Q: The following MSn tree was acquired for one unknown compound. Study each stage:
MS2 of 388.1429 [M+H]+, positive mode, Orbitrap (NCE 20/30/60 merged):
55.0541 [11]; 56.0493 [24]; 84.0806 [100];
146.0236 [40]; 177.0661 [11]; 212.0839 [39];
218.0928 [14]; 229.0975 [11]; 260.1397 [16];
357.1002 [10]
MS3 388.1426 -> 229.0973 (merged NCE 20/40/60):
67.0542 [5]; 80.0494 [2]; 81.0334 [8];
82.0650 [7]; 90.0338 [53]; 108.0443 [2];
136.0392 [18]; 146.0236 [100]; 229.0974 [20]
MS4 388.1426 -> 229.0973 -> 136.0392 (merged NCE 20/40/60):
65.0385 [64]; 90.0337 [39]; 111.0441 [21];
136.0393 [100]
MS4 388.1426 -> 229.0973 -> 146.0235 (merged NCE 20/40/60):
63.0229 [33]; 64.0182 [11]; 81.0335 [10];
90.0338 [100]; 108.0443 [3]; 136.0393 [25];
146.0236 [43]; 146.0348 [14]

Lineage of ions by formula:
C20H23ClN3O3+ -(C7H10ClNO)-> C13H13N2O2+ -(C5H9N)-> C8H4NO2+
Formula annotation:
C20H22ClN3O3
Structure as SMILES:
CNC(=O)c1cccc(NC(=O)N2CCC(Oc3ccccc3Cl)CC2)c1
